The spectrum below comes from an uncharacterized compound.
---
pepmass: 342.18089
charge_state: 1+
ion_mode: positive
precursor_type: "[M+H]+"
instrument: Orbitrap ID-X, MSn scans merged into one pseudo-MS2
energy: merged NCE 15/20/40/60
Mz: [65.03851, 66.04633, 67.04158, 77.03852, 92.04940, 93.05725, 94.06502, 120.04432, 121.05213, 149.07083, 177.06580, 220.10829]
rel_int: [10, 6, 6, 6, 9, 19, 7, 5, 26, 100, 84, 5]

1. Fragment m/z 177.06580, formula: C9H9N2O2+
2. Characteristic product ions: 77.03852 = phenyl
3. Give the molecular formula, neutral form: C19H23N3O3
4. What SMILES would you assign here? Cc1cc(C)cc(OCCNC(=O)Cn2nc(C3CC3)ccc2=O)c1
